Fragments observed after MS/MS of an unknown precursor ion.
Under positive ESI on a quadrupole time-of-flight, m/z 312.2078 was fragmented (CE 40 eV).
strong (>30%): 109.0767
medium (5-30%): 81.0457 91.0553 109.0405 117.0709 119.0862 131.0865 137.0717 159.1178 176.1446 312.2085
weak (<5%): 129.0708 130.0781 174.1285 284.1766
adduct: [M+H]+
formula: C19H25N3O
smiles: CCc1ccc(C2CCN(C(=O)Cc3cnn(CC)c3)C2)cc1
name: 2-(1-ethyl-1H-pyrazol-4-yl)-1-[3-(4-ethylphenyl)pyrrolidin-1-yl]ethan-1-one
